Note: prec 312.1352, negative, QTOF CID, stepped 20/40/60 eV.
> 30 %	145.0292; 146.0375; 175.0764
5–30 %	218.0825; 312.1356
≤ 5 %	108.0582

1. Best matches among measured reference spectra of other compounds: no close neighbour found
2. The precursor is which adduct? [M-H]-
3. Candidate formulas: C17H19N3O3 (-0.5 ppm), C14H26ClF2NS (-5.7 ppm), C11H21F2N3O5 (-7.8 ppm); 35 CHNOPSFCl formulas within 10 ppm
4. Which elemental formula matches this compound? C17H19N3O3
5. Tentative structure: CCOc1ccc2c(c1)C=C(C(=O)NC(C)c1cn[nH]c1)CO2
